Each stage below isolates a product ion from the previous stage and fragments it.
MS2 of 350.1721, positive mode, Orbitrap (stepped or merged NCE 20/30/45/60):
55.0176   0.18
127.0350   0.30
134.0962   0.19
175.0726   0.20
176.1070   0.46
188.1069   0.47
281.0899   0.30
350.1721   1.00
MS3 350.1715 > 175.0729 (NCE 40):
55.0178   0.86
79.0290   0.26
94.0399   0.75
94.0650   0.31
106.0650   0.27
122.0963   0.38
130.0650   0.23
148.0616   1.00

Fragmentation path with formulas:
C18H20N7O+ -(C11H13NO)-> C7H7N6+
Ionization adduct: [M+H]+. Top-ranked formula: C18H19N7O. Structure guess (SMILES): n1cnc(-n2cncn2)cc1N1CC(C(=O)N(CC)c2ccccc2)C1.
